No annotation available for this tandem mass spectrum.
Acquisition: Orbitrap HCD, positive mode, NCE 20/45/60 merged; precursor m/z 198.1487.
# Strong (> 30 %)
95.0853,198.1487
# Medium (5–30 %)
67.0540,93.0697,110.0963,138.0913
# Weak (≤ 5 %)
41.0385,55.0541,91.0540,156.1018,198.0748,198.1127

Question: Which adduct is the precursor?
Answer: [M+H]+
Question: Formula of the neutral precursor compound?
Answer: C11H19NO2
Question: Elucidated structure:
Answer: CC(C)N1C2CCC1CC(C(=O)O)C2
